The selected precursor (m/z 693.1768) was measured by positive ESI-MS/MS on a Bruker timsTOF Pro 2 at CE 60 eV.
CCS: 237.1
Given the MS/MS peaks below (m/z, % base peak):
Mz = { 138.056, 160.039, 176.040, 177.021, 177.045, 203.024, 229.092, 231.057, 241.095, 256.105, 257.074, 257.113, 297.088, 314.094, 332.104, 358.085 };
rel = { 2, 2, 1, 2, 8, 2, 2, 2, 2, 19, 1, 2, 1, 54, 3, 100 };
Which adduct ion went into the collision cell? [2M+Na]+. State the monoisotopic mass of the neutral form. 335.0940. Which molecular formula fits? C15H17N3O4S. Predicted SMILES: Cc1noc(C)c1CC(=O)N1CCCC1c1nc(C(=O)O)cs1.
